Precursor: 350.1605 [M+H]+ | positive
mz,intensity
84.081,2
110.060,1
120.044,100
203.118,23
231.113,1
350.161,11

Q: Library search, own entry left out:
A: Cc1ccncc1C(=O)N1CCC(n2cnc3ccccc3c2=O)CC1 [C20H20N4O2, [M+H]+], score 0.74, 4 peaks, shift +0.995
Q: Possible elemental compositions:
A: C16H23ClF3N3 (-0.1 ppm), C13H26F3NO4S (-0.7 ppm), C19H19N5O2 (-1.9 ppm), C11H21ClFN9O (-2.7 ppm), C14H22F3N5S (-4.5 ppm); 26 CHNOPSFCl formulas within 5 ppm
Q: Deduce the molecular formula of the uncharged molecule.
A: C19H19N5O2
Q: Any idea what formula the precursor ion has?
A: C19H20N5O2+
Q: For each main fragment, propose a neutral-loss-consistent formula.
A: 203.118 C12H15N2O+, 120.044 C7H6NO+
Q: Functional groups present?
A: amide, pyridine, piperidine
Q: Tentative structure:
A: Cc1ccc(C(=O)N2CCCCC2c2nc(-c3cccnc3)no2)cn1
Q: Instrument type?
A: Orbitrap ID-X
Q: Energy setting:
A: 30% (normalized)
